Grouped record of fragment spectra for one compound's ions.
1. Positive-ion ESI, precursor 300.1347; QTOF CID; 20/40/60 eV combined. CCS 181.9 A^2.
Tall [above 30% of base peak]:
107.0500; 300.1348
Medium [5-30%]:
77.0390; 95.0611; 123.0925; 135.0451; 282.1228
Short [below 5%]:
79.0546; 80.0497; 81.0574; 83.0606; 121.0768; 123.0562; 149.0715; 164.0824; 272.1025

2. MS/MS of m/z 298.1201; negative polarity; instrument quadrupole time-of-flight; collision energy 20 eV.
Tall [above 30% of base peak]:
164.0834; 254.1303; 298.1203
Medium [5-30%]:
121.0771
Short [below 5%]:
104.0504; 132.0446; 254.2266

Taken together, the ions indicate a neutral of 299.1274 from 300.1347 as [M+H]+; 299.1274 from 298.1201 as [M-H]-.
FORMULA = C16H17N3O3
FRAGMENTS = from the [M-H]- precursor, 254.1303 C15H16N3O-, 164.0834 C8H10N3O-, 121.0771 C7H9N2-, 104.0504 C7H6N-
SMILES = Cn1nc(C2CC2)cc1C(=O)NCc1ccc(C(=O)O)cc1
